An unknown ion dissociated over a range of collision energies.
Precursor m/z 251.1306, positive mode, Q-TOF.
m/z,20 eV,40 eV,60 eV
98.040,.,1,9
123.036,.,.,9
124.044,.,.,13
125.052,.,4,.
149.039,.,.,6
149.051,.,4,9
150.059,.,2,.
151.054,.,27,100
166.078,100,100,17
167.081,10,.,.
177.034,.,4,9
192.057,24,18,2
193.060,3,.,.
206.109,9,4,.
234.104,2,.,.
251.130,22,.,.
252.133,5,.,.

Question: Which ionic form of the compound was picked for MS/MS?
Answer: [M+H]+
Question: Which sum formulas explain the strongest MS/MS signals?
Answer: 192.057 C9H7FN3O+; 166.078 C8H9FN3+
Question: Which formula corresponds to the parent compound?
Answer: C12H15FN4O
Question: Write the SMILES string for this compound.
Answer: CCC(N)C(=O)Nc1nc2cc(F)ccc2n1C
